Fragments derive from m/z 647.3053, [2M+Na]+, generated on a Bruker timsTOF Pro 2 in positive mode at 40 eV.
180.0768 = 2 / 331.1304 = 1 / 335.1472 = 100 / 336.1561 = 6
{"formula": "C17H20N4O2", "precursor_ion": "C34H40N8NaO4+", "fragments": "335.1472 C17H20N4NaO2+", "groups": "ester; methoxy; tertiary amine; benzene ring", "smiles": "COC(=O)c1ccc(NCCN2CCc3ccccc3C2)nn1", "name": "methyl 6-{[2-(1,2,3,4-tetrahydroisoquinolin-2-yl)ethyl]amino}pyridazine-3-carboxylate"}
